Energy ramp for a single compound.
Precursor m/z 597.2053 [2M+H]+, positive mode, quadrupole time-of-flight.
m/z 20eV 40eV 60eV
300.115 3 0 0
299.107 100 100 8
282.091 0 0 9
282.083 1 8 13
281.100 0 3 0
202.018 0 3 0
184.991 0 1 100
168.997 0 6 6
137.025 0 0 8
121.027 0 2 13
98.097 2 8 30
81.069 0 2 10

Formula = C13H18N2O4S
Smiles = NC1CCCCC1NS(=O)(=O)c1ccc2c(c1)OCO2
